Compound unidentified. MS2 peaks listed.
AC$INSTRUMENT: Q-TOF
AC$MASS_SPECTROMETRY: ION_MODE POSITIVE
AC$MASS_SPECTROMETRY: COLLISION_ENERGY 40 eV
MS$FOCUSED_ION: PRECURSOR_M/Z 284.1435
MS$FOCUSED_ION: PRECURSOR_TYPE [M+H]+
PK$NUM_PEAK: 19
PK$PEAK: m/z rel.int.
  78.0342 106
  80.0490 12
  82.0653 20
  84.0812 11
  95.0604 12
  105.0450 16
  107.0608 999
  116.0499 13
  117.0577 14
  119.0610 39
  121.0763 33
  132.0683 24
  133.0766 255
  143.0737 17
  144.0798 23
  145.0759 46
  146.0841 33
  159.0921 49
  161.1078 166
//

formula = C13H21N3O2S
smiles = CCN(C1CCN(c2ccccn2)CC1)S(C)(=O)=O
